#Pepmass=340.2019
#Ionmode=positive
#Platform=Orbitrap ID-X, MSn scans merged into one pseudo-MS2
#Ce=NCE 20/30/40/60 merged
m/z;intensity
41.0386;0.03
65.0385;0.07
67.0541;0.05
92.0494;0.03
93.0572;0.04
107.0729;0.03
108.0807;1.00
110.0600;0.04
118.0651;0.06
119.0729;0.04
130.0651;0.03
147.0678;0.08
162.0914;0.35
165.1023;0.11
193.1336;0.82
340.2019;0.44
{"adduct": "[M+H]+", "neutral_mass": "339.1947", "precursor_ion": "C20H26N3O2+", "formula": "C20H25N3O2", "rdbe": "10", "groups": "amide, methoxy, benzene ring, indole", "smiles": "COc1ccc2c(ccn2CCCNC(=O)Cn2c(C)ccc2C)c1"}
